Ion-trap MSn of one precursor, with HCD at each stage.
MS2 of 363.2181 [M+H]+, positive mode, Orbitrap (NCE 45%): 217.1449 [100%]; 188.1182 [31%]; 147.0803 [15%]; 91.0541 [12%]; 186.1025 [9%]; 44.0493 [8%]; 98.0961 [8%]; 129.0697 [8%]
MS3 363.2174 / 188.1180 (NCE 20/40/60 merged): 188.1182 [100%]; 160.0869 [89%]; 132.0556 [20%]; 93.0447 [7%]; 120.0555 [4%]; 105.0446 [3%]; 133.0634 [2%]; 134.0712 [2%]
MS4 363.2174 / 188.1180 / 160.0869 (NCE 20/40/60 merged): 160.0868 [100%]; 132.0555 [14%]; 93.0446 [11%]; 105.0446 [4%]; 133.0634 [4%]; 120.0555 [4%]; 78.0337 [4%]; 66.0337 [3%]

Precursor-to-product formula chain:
C22H27N4O+, minus C11H13NO gives C11H14N3+, minus C2H4 gives C9H10N3+
Suggest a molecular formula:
C22H26N4O
Please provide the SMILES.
CCn1c(C2CCN(C(=O)CCCc3ccccc3)C2)nc2cccnc21
Name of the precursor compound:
1-(3-{3-ETHYL-3H-IMIDAZO[4,5-B]PYRIDIN-2-YL}PYRROLIDIN-1-YL)-4-PHENYLBUTAN-1-ONE
